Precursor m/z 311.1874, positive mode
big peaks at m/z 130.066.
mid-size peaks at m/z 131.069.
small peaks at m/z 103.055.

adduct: [M+H]+
candidate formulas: C18H22N4O (+2.5 ppm), C16H27N2O2P (-2.9 ppm), C17H27ClN2O (-3.4 ppm); 23 CHNOPSFCl formulas within 10 ppm
formula: C18H22N4O
groups: alcohol; secondary amine; benzene ring; indole; pyrazole
smiles: OC1CC(Cn2cccn2)CC1NCc1cccc2cc[nH]c12
instrument: Bruker timsTOF Pro 2
collision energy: 40 eV
ccs: 172.6
